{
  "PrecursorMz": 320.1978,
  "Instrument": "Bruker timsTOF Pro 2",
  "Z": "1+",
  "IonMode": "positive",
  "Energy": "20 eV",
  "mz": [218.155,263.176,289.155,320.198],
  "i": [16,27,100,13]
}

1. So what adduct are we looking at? [M+H]+
2. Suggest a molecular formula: C17H25N3O3
3. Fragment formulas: 289.155 C16H21N2O3+, 263.176 C15H23N2O2+, 218.155 C14H20NO+
4. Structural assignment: CNC(=O)NC(=O)CN1CCCC(Cc2ccccc2OC)C1
